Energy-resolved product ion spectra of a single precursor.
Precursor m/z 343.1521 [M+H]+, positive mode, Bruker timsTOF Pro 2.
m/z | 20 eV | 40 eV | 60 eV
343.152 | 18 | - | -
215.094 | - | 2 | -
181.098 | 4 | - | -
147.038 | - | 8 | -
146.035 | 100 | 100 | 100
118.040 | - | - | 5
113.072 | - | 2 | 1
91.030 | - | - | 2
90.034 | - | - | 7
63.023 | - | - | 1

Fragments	146.035 C7H4N3O+
Formula	C16H18N6O3
Name	N-[(3S,4S)-4-[(1-ethyl-1H-pyrazol-4-yl)oxy]oxolan-3-yl]pyrazolo[1,5-b]pyridazine-3-carboxamide
Smiles	CCn1cc(OC2COCC2NC(=O)c2cnn3ncccc23)cn1
